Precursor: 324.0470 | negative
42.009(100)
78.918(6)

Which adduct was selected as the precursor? [M-H]-
Monoisotopic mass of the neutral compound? 325.0538
Predicted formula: C12H16BrN5O
Can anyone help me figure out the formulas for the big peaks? 78.918 Br-
Peaks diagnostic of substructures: 78.918 = bromide
Propose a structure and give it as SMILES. CCCn1nnnc1NCc1cc(Br)ccc1OC
Which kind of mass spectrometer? Orbitrap ID-X
CE: 60% (normalized)
